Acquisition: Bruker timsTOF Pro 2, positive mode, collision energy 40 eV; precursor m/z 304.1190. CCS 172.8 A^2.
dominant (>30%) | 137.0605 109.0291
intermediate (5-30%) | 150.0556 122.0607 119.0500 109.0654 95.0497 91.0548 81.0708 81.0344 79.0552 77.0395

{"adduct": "[M+H]+", "neutral_mass": "303.1107", "formula": "C16H17NO5", "fragments": "150.0556 C8H8NO2+, 137.0605 C8H9O2+, 119.0500 C8H7O+, 109.0654 C7H9O+, 109.0291 C6H5O2+, 91.0548 C7H7+, 81.0708 C6H9+, 79.0552 C6H7+", "smiles": "CCCc1occc1C(=O)Nc1ccc(C(=O)O)cc1OC", "name": "3-methoxy-4-(2-propylfuran-3-amido)benzoic acid"}
